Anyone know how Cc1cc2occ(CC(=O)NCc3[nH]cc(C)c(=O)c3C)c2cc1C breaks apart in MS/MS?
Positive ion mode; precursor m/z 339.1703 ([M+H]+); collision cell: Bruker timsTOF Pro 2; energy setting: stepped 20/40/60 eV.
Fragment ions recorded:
strong (>30%): 136.0760 339.1706 159.0809 187.0759 153.1026
medium (5-30%): 179.0819 91.0541 131.0857 108.0808 116.0622 115.0544
weak (<5%): 93.0573 321.1592 129.0700 81.0699
CCS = 183.5
